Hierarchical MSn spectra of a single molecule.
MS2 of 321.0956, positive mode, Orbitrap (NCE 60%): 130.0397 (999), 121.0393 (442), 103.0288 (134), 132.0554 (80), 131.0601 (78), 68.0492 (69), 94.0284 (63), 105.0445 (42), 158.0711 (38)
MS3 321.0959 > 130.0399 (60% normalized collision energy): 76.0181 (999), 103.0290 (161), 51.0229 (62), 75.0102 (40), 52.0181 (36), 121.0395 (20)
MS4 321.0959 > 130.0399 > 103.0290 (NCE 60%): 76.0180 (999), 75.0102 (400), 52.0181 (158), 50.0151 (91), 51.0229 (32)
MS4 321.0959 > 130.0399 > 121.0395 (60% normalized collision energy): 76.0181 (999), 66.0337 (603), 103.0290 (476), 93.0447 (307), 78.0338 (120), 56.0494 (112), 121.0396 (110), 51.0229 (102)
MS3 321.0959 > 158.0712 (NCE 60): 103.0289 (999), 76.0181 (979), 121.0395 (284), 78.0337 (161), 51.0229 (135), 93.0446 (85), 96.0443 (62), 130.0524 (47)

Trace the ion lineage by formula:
C15H12F3N4O+ -(C8H8F3NO)-> C7H4N3+ -(CHN)-> C6H3N2+
C15H12F3N4O+ -(C6H4F3NO)-> C9H8N3+
1. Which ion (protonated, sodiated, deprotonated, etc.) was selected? [M+H]+
2. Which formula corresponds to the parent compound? C15H11F3N4O
3. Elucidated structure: N#Cc1ncccc1N1CC(Oc2ccnc(C(F)(F)F)c2)C1
